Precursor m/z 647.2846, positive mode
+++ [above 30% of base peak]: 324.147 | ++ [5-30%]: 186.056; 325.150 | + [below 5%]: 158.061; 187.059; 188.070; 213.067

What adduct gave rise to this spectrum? [2M+H]+
Give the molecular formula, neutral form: C17H17N5O2
Peak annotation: 324.147 C17H18N5O2+, 186.056 C11H8NO2+
Structure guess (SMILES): Cc1nc(-c2ccco2)ccc1C(=O)N1CCn2c(C)nnc2C1
Instrument: Bruker timsTOF Pro 2
CE: stepped 20/40/60 eV
CCS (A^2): 242.2
